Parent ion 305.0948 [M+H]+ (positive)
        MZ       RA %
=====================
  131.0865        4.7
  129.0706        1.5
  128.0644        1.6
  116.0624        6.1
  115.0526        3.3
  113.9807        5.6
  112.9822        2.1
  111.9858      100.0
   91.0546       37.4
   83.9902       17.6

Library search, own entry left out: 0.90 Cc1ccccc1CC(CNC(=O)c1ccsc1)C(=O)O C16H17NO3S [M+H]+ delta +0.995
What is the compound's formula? C15H16N2O3S
Give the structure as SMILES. C(=O)(NCC(CC)(C(=O)O)c1ccccc1)c1cscn1
Library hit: 2-phenyl-2-{[(1,3-thiazol-4-yl)formamido]methyl}butanoic acid
Which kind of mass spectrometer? Bruker timsTOF Pro 2
Energy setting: 60 eV
Collision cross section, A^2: 163.5
